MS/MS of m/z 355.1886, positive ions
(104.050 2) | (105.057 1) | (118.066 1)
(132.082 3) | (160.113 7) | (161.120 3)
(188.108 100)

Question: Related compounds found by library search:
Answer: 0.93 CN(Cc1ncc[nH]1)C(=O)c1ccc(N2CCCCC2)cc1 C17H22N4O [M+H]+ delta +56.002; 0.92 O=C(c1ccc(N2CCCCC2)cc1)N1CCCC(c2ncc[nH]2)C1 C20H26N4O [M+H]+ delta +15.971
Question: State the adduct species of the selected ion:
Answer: [M+H]+
Question: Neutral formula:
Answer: C18H22N6O2
Question: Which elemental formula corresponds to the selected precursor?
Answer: C18H23N6O2+
Question: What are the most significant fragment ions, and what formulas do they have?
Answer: 188.108 C12H14NO+; 161.120 C11H15N+; 160.113 C11H14N+; 132.082 C9H10N+
Question: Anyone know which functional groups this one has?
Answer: amide; aniline nitrogen; benzene ring; piperidine
Question: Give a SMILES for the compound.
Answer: NC(=O)c1cn(C2CN(C(=O)c3ccc(N4CCCCC4)cc3)C2)nn1
Question: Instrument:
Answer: Bruker timsTOF Pro 2
Question: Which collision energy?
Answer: 20/40/60 eV combined
Question: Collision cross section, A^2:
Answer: 198.9
